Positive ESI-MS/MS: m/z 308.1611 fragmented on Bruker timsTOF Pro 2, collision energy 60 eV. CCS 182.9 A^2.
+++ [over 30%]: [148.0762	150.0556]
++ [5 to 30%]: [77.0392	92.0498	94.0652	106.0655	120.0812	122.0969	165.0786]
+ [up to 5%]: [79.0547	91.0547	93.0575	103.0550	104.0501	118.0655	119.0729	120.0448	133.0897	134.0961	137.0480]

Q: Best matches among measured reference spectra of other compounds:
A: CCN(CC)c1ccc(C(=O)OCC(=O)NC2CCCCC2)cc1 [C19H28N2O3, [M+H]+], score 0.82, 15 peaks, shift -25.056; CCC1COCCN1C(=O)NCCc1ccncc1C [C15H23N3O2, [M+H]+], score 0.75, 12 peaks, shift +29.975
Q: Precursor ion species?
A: [M+H]+
Q: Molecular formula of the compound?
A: C15H21N3O4
Q: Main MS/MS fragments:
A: 165.0786 C9H11NO2+; 148.0762 C9H10NO+; 122.0969 C8H12N+; 120.0812 C8H10N+; 77.0392 C6H5+
Q: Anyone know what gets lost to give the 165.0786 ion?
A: C6H11N2O2
Q: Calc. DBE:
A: 7
Q: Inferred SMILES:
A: CCN(CC)c1ccc(C(=O)OC(C)C(=O)NC(N)=O)cc1
